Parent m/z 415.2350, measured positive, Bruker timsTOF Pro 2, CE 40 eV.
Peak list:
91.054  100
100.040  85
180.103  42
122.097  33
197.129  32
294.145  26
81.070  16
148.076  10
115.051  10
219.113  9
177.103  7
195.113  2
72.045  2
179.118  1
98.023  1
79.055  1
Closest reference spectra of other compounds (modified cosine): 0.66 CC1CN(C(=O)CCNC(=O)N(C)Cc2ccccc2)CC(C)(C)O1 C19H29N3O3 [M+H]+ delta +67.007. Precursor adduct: [M+H]+. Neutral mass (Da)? 414.2267. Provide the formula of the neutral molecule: C22H30N4O4. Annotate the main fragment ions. 180.103 C10H14NO2+, 100.040 C4H6NO2+, 91.054 C7H7+. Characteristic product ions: 91.054 = benzyl/tropylium. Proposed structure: CN(Cc1ccccc1)C(=O)NCCC(=O)NC1CCC(N2C(=O)CCC2=O)CC1. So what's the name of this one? 3-{[benzyl(methyl)carbamoyl]amino}-N-[4-(2,5-dioxopyrrolidin-1-yl)cyclohexyl]propanamide.
